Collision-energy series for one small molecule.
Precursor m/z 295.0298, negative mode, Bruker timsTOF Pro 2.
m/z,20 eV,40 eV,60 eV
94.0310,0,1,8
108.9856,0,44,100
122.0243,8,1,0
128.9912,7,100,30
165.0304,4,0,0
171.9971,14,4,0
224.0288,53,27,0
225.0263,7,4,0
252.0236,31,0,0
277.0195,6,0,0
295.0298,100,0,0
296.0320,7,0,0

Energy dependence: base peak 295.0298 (C13H9ClFN2O3-) at low CE -> 108.9856 (C6H2Cl-) at high CE.
{"adduct": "[M-H]-", "fragments": "252.0236 C12H8ClFNO2-; 224.0288 C11H8ClFNO-; 171.9971 C7H4ClFNO-; 128.9912 C6H3ClF-; 108.9856 C6H2Cl-", "formula": "C13H10ClFN2O3", "smiles": "NC(=O)c1ccc(CNC(=O)c2ccc(Cl)c(F)c2)o1"}
